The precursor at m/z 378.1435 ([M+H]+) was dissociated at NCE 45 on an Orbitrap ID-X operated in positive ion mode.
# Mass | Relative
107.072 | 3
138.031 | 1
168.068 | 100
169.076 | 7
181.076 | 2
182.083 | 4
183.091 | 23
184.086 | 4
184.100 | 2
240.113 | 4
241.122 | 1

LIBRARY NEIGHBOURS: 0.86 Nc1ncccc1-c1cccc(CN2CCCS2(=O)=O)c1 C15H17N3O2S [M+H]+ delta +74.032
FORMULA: C21H19N3O4
SMILES: CC(Oc1ccc2c(c1)OCO2)C(=O)NCc1cccnc1-c1ccncc1
NAME: N-([2,4'-bipyridin]-3-ylmethyl)-2-(benzo[d][1,3]dioxol-5-yloxy)propanamide
